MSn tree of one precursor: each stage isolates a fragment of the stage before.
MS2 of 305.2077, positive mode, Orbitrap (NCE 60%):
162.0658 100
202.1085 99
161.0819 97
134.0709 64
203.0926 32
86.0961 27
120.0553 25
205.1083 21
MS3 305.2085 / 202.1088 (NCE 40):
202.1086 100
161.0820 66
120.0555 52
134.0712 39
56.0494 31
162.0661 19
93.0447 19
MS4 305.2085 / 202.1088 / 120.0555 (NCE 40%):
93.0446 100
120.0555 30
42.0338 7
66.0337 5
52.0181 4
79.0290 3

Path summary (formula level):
C15H25N6O+, minus C5H13NO gives C10H12N5+, minus C4H6N2 gives C6H6N3+
ADDUCT: [M+H]+
FORMULA: C15H24N6O
SMILES: Cc1nn(C)c(-n2ccnc2C)c1C(=O)NC(C)CN(C)C
